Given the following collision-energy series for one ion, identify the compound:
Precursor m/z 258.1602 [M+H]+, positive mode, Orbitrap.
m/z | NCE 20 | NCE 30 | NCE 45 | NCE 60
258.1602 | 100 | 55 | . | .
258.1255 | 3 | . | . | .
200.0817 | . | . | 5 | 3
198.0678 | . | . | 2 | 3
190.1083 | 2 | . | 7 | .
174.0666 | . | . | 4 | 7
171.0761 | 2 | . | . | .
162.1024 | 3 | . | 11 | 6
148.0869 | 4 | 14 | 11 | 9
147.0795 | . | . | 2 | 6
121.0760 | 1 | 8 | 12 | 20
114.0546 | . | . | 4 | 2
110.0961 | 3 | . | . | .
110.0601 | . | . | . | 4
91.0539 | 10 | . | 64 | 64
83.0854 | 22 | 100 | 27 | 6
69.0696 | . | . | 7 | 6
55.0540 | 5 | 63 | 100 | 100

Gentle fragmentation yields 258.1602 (C15H20N3O+) as the main ion, while stronger fragmentation makes 55.0540 (C4H7+) the main ion.
{"formula": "C15H19N3O", "smiles": "Cc1cccn2c(NC(=O)C(C)C3CCC3)cnc12"}
